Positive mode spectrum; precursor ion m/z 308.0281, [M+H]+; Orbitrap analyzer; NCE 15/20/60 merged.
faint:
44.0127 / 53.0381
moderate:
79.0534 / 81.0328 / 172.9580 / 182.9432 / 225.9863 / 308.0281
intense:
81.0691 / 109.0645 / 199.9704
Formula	C14H14BrNO2
Groups	amide, benzene ring, furan, aryl bromide
Smiles	CC(Cc1ccoc1)NC(=O)c1cccc(Br)c1
